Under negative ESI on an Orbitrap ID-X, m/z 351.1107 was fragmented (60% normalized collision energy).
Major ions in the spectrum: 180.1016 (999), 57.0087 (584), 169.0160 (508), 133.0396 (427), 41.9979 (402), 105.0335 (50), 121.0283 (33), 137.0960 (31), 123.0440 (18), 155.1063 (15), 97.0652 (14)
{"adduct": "[M-H]-", "precursor_ion": "C17H20ClN2O4-", "fragments": "180.1016 C10H14NO2-; 169.0160 C7H6ClN2O-; 133.0396 C7H5N2O-; 57.0087 CHN2O-; 41.9979 CNO-", "formula": "C17H21ClN2O4", "rdbe": "8", "smiles": "CC1(C(=O)O)CCC(C(=O)NNC(=O)c2ccccc2Cl)C1(C)C"}
